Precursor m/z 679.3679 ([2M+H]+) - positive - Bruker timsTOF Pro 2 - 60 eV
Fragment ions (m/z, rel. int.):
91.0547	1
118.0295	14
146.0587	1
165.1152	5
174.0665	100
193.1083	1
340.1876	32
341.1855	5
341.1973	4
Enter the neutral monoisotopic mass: 339.1808
Which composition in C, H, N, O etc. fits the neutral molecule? C17H21N7O
Interpreted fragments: 340.1876 C17H22N7O+; 174.0665 C9H8N3O+; 165.1152 C8H13N4+
Deduced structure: n1nn(CC)c2ccc(C(=O)N3CCC(c4nncn4C)CC3)cc12
Identify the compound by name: 1-ethyl-5-[4-(4-methyl-4H-1,2,4-triazol-3-yl)piperidine-1-carbonyl]-1H-1,2,3-benzotriazole
